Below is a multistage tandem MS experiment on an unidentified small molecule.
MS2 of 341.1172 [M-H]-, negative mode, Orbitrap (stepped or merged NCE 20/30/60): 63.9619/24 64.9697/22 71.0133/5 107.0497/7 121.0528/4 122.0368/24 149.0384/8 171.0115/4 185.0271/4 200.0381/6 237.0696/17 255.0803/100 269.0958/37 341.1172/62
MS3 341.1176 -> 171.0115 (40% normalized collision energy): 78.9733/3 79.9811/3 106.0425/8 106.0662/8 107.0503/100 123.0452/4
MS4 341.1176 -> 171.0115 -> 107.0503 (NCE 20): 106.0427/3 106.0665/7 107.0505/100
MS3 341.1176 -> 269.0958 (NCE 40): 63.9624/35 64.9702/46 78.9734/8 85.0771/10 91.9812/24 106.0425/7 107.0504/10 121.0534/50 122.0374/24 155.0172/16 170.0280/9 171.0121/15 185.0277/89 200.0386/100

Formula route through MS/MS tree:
C15H21N2O5S- -(C8H14N2O2)-> C7H7O3S- -(O2S)-> C7H7O-
C15H21N2O5S- -(C3H4O2)-> C12H17N2O3S-
{"formula": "C15H22N2O5S", "smiles": "COc1ccc(C)cc1S(=O)(=O)N1CCN(CCC(=O)O)CC1"}
